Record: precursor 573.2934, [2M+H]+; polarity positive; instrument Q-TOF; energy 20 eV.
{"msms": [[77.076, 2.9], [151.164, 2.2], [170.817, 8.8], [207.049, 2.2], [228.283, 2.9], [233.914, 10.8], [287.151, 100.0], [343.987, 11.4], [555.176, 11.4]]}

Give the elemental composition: C15H18N4O2.
